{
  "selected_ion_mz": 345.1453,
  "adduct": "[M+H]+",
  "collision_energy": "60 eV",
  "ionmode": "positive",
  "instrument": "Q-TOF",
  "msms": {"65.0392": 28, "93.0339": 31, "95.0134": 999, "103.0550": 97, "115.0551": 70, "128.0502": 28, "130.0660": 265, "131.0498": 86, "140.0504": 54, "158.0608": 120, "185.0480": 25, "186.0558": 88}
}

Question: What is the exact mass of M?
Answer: 344.1372
Question: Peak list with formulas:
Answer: 186.0558 C11H8NO2+, 158.0608 C10H8NO+, 140.0504 C10H6N+, 95.0134 C5H3O2+
Question: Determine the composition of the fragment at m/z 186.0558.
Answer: C11H8NO2+
Question: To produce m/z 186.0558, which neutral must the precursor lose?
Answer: C7H13NO3
Question: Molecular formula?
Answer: C18H20N2O5
Question: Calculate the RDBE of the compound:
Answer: 10
Question: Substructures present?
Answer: ester; amide; methoxy; benzene ring; furan
Question: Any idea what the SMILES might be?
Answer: N(C(=O)c1cccc(NC(=O)c2ccco2)c1)C(C)(CC)C(=O)OC
Question: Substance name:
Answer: methyl 2-{[3-(furan-2-amido)phenyl]formamido}-2-methylbutanoate
